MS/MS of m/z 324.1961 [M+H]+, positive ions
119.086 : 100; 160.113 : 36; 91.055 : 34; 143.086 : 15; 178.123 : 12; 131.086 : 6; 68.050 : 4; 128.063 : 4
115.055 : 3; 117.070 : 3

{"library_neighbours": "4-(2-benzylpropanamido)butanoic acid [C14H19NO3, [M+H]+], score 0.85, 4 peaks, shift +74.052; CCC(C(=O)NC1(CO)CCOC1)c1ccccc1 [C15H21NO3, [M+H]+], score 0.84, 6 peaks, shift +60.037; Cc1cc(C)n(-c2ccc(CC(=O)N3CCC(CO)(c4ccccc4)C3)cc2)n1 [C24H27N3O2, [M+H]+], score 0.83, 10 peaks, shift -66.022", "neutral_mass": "323.1885", "formula": "C21H25NO2", "precursor_ion": "C21H26NO2+", "fragments": "178.123 C11H16NO+; 160.113 C11H14N+; 143.086 C11H11+; 131.086 C10H11+; 128.063 C10H8+; 119.086 C9H11+; 91.055 C7H7+; 68.050 C4H6N+", "smiles": "C(=O)(Cc1cc(C)ccc1C)N1CCC(CO)(c2ccccc2)C1", "instrument": "Bruker timsTOF Pro 2", "collision_energy": "40 eV", "ccs": "182.0"}
